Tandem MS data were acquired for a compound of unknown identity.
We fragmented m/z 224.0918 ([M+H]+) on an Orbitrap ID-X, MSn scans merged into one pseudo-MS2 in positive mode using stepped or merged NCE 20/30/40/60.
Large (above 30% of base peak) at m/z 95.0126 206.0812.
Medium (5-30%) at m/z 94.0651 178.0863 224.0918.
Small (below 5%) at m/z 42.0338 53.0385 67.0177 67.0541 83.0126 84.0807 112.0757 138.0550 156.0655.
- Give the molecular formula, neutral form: C11H13NO4
- Structure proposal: O=C(O)C1CCCN(C(=O)c2ccco2)C1
- What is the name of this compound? 1-(furan-2-carbonyl)piperidine-3-carboxylic Acid
